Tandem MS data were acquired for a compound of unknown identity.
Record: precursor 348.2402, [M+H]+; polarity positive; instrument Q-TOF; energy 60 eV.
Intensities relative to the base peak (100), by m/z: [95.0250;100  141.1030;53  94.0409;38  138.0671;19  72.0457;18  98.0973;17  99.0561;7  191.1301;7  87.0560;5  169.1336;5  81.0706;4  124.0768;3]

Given [M+H]+, one obtains M = 348.2402 - 1.0073 = 347.2329 Da.
Even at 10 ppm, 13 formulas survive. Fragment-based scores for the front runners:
C15H30FN5O3 -1.0 ppm, 100%
C18H29N5O2 +2.3 ppm, 100%
C16H34N3O3P -2.5 ppm, 100%
Tie-break: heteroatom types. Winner C18H29N5O2 (+2.3 ppm, RDBE 7); runner-up C15H30FN5O3 needs more element kinds.
Breaking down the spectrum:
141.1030 C7H13N2O+, loss of C11H17N3O
138.0671 C6H8N3O+, loss of C12H22N2O
95.0250 C4H3N2O+, loss of C14H27N3O
94.0409 C4H4N3+, loss of C14H26N2O2
72.0457 C3H6NO+, loss of C15H24N4O
Fragment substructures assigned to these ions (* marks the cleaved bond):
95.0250 *C(=O)c1ccnn1*
72.0457 *C(=O)N(C)C
Answer: C18H29N5O2, CN(C)C(=O)N1CCN(C(=O)c2ccnn2C2CCCC2)C(C)(C)C1
Alternative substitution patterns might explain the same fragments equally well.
